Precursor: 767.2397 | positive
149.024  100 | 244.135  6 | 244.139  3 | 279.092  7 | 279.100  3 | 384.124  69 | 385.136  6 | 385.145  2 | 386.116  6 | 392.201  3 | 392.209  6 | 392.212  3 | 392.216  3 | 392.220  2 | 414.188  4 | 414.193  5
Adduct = [2M+H]+
Formula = C16H21N3O6S
Precursor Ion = C32H43N6O12S2+
Smiles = O=C(c1ccc2c(c1)OCO2)N1CCN(S(=O)(=O)N2CCOCC2)CC1
Instrument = Bruker timsTOF Pro 2
Collision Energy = 40 eV
Ccs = 273.7
